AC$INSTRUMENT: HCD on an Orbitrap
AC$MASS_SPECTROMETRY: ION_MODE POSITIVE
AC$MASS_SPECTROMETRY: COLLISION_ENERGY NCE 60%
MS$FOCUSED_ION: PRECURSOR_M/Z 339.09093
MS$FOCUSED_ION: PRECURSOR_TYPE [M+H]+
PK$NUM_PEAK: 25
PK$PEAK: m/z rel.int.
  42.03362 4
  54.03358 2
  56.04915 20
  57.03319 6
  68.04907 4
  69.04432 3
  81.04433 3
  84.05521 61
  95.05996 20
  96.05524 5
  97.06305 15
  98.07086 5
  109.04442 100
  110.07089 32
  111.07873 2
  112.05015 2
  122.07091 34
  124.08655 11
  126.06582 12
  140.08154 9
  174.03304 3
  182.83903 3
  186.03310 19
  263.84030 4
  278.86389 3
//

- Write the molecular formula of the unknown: C14H15FN4O3S
- Proposed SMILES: Cn1cnnc1S(=O)(=O)C1CN(C(=O)Cc2ccc(F)cc2)C1
